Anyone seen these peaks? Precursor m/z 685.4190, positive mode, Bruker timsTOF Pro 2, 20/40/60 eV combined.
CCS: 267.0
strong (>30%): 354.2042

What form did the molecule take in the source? [2M+Na]+
State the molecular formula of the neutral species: C20H29NO3
What's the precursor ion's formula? C40H58N2NaO6+
Formula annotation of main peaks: 354.2042 C20H29NNaO3+
